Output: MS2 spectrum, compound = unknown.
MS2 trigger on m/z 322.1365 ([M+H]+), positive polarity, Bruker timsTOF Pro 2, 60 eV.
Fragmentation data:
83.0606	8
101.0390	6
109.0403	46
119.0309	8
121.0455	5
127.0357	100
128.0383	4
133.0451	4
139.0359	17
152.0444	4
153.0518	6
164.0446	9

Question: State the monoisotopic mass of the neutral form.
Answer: 321.1289
Question: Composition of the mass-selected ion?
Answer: C16H18F2N3O2+
Question: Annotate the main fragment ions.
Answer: 153.0518 C9H7F2+, 139.0359 C8H5F2+, 133.0451 C9H6F+, 127.0357 C7H5F2+, 83.0606 C4H7N2+
Question: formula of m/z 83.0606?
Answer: C4H7N2+
Question: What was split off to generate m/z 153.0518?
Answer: C7H11N3O2
Question: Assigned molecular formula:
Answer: C16H17F2N3O2
Question: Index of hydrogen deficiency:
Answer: 9
Question: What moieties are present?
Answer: amide; benzene ring; pyrazole; aryl fluoride
Question: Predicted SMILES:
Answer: Cn1cc(C(=O)NC2(c3ccc(F)cc3F)CCOCC2)cn1
